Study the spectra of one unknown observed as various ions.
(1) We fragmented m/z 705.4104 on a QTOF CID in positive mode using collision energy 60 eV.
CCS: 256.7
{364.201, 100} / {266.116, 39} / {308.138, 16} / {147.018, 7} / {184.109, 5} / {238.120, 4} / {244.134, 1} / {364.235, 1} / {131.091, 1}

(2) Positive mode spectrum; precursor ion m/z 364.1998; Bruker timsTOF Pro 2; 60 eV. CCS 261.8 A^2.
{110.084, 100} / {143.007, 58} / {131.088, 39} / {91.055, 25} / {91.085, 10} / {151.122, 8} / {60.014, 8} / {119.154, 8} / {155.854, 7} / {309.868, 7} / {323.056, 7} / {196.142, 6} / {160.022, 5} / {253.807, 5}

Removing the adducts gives 341.2106 from 705.4104 as [2M+Na]+; 341.2106 from 364.1998 as [M+Na]+.
- Formula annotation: C20H27N3O2
- Peak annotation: from the [2M+Na]+ precursor, 364.201 C20H27N3NaO2+; 308.138 C16H19N3NaO2+; 238.120 C14H17NNaO+; 184.109 C11H15NNa+; 147.018 C5H4N2NaO2+
- SMILES: C1Cc2ccccc2CC1N(C)C(=O)CCc1nc(C(C)(C)C)no1
- Compound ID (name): 3-(3-tert-butyl-1,2,4-oxadiazol-5-yl)-N-methyl-N-(1,2,3,4-tetrahydronaphthalen-2-yl)propanamide
